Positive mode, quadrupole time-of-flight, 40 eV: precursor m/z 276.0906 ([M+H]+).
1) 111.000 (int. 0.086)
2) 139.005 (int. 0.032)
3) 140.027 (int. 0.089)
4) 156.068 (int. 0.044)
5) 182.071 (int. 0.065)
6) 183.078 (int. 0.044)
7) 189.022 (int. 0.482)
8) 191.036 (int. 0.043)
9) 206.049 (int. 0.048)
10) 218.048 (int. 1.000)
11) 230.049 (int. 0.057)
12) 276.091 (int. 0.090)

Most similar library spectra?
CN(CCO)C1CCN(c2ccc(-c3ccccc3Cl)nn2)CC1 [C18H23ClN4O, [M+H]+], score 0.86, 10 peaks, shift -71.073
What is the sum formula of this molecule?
C14H14ClN3O
Which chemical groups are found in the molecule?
alcohol; benzene ring; aryl chloride
Common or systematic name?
{1-[6-(2-chlorophenyl)pyridazin-3-yl]azetidin-3-yl}methanol
Proposed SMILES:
OCC1CN(c2ccc(-c3ccccc3Cl)nn2)C1
